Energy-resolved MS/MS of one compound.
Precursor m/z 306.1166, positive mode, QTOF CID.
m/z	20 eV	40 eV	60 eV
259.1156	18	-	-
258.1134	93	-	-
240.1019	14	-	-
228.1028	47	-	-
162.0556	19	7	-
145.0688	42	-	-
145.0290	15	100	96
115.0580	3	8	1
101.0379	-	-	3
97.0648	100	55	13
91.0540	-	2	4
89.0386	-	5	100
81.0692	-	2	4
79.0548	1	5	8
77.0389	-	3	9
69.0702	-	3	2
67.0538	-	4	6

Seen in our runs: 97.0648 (C6H9O+) tops the low-energy scan, 89.0386 (C7H5+) tops the high-energy scan.
Q: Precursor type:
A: [M+H]+
Q: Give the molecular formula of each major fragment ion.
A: 258.1134 C15H16NO3+, 240.1019 C15H14NO2+, 228.1028 C14H14NO2+, 162.0556 C9H8NO2+, 145.0688 C7H13OS+, 145.0290 C9H5O2+, 97.0648 C6H9O+, 89.0386 C7H5+
Q: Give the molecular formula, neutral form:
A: C16H19NO3S
Q: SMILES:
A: C1CC(CNC(=O)c2cc3ccccc3o2)(SC)CCO1
Q: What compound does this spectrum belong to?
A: N-{[4-(methylsulfanyl)oxan-4-yl]methyl}-1-benzofuran-2-carboxamide
